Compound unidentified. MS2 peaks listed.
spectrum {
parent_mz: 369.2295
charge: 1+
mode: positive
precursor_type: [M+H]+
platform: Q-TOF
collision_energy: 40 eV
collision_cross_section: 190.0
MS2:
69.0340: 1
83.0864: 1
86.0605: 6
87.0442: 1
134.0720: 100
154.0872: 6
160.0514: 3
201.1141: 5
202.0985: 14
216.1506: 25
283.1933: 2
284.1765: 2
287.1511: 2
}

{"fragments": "216.1506 C13H18N3+, 202.0985 C11H12N3O+, 154.0872 C8H12NO2+, 134.0720 C7H8N3+, 86.0605 C4H8NO+", "formula": "C21H28N4O2", "smiles": "O=C(CCCNC(=O)C1CC1)Nc1nc2ccccc2n1C1CCCCC1", "name": "N-(1-cyclohexyl-1H-1,3-benzodiazol-2-yl)-4-(cyclopropylformamido)butanamide"}
